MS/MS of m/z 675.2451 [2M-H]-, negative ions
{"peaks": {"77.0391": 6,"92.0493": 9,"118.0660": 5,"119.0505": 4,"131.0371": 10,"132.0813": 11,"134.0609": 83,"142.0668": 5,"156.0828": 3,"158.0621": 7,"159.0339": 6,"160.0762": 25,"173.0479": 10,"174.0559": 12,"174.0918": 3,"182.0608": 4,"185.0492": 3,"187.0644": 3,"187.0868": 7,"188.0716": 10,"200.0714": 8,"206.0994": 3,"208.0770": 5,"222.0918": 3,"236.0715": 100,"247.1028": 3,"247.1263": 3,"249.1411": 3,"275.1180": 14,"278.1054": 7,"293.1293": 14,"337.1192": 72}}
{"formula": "C19H18N2O4", "fragments": "337.1192 C19H17N2O4-; 160.0762 C10H10NO-; 134.0609 C8H8NO-", "rdbe": "12", "name": "3-[methyl(2-oxo-1-phenylpyrrolidin-3-yl)carbamoyl]benzoic acid", "smiles": "CN(C(=O)c1cccc(C(=O)O)c1)C1CCN(c2ccccc2)C1=O", "instrument": "Bruker timsTOF Pro 2", "collision_energy": "60 eV", "ccs": "249.7"}
